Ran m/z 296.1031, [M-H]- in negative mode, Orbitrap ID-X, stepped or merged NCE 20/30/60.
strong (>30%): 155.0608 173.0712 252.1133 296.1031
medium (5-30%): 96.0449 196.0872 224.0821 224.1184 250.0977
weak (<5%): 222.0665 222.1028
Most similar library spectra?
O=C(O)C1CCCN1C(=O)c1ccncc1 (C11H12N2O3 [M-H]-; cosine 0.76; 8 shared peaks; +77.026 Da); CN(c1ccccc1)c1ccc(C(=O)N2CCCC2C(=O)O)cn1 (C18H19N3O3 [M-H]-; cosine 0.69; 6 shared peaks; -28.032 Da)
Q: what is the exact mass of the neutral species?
297.1113
Formulas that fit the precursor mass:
C9H12FN9O2 (+1.9 ppm), C16H18ClF2N (+2.7 ppm), C16H15N3O3 (-3.2 ppm); 17 CHNOPSFCl formulas within 5 ppm
Molecular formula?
C16H15N3O3
Annotated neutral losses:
CO2 (carbon dioxide) to 252.1133, CH2O2 (formic acid (or H2O + CO)) to 250.0977
Deduced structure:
O=C(O)C1CCCN1C(=O)c1ccc(-c2cncnc2)cc1
